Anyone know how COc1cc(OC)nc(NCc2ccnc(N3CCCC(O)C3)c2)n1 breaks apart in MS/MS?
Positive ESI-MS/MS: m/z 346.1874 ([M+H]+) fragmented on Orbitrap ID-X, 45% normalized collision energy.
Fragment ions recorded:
(145.0758; 64) "C9H9N2+"
(156.0782; 12)
(173.1072; 100) "C11H13N2+"
(174.1151; 20) "C11H14N2+"
(191.1177; 14) "C11H15N2O+"
(274.1298; 20) "C13H16N5O2+"
(300.1453; 89) "C15H18N5O2+"
(328.1763; 73) "C17H22N5O2+"
